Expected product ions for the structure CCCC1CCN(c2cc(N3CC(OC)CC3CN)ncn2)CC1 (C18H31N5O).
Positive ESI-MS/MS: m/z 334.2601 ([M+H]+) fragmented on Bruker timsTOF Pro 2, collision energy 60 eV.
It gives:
> 30 % at m/z 161.0842 [C8H9N4+], 219.1249 [C11H15N4O+], 233.1769 [C13H21N4+], 245.1769 [C14H21N4+], 261.1720 [C14H21N4O+], 285.2084 [C17H25N4+], 317.2353 [C18H29N4O+].
